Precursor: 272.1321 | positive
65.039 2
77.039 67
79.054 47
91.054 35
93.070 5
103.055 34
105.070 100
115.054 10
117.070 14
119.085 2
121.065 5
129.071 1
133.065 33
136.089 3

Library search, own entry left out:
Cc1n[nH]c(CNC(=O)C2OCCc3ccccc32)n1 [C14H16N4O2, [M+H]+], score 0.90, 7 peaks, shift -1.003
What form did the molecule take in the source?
[M+H]+
Neutral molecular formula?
C13H21NO3S
Annotate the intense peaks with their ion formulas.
105.070 C8H9+, 91.054 C7H7+, 77.039 C6H5+
Diagnostic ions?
91.054 = benzyl/tropylium, 77.039 = phenyl
Hydrogen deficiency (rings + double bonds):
4
Putative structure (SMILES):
c1(C)cc(OC)c(S(=O)(=O)N(C)C)cc1C(C)C
Instrument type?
Bruker timsTOF Pro 2
Which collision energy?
60 eV
CCS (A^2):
162.2
